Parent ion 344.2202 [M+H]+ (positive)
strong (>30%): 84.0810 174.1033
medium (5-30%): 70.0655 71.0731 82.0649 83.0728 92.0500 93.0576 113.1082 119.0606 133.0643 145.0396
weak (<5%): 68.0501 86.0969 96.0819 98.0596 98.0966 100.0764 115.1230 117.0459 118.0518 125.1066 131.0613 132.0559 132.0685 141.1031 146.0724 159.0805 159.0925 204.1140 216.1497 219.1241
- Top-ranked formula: C17H25N7O
- Structurally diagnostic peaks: 84.0810 = tetrahydropyridinium (piperidine type)
- Which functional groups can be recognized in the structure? amide, secondary amine, benzene ring, piperidine
- Annotated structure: N(C)C1CCCN(C(=O)C(CC)Nc2nnnn2-c2ccccc2)C1
- MS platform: Bruker timsTOF Pro 2
- Which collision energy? 40 eV
- CCS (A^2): 181.0
